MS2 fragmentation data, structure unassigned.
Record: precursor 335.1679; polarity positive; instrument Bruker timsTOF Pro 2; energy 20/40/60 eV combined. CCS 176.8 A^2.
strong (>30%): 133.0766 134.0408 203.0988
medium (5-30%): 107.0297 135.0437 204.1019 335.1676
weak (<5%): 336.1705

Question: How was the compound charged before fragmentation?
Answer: [M+H]+
Question: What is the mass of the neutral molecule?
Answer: 334.1594
Question: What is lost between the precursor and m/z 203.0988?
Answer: C8H8N2
Question: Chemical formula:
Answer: C20H19FN4
Question: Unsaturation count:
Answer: 13
Question: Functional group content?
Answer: tertiary amine; nitrile; benzene ring; pyrrolidine; imidazole; aryl fluoride
Question: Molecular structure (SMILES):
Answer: Cc1ccc2[nH]c(C3CCCN3Cc3cccc(C#N)c3F)nc2c1
